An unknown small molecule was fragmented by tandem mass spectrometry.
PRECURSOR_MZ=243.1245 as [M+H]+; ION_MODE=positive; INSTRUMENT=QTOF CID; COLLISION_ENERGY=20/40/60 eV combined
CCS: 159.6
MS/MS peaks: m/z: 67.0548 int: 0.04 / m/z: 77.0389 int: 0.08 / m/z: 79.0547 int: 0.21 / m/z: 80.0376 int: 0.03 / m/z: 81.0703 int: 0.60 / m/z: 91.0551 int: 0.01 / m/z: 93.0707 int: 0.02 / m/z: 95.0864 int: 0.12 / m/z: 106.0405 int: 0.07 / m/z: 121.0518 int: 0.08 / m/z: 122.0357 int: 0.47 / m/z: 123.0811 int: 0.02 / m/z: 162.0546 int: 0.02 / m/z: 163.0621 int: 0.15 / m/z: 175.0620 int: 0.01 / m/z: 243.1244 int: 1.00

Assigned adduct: [M+H]+. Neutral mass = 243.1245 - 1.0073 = 242.1172 Da.
10 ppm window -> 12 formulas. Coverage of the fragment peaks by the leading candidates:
C13H14N4O +1.9 ppm, 100%
C11H19N2O2P -4.9 ppm, 99%
C12H19ClN2O -5.6 ppm, 100%
Equally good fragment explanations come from C13H14N4O and C12H19ClN2O. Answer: C13H14N4O, with +1.9 ppm error and RDBE 9.
Assigned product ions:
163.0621 C7H7N4O+, loss of C6H8
121.0518 C5H5N4+, loss of C8H10O
95.0864 C7H11+, loss of C6H4N4O
81.0703 C6H9+, loss of C7H6N4O
79.0547 C6H7+, loss of C7H8N4O
Annotated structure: 4-[5-({bicyclo[3.1.0]hexan-2-yl}methyl)-1,2,4-oxadiazol-3-yl]pyrimidine (C13H14N4O), c1cc(-c2noc(CC3CCC4CC34)n2)ncn1
Isomeric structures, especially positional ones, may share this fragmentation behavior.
